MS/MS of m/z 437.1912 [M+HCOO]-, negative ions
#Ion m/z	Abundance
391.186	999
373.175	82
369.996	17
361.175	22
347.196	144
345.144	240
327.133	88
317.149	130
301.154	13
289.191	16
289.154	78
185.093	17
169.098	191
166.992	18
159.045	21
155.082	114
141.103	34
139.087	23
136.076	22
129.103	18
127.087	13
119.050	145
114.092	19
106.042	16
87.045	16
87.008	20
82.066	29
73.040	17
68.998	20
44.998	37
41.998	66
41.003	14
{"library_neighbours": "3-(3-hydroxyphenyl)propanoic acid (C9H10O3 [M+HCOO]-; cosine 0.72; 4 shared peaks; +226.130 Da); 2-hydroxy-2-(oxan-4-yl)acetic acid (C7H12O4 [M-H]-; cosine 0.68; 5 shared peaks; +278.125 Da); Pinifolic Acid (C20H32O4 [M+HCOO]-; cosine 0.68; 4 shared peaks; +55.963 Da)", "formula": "C20H28N2O6", "precursor_ion": "C21H29N2O8-", "smiles": "c1(O)ccc(CCNC(=O)C(CC(C)C)NC(=O)C2OC2C(=O)OCC)cc1", "name": "JPM-OEt", "instrument": "Orbitrap ID-X, MSn scans merged into one pseudo-MS2", "collision_energy": "stepped or merged NCE 15/20/40/60"}
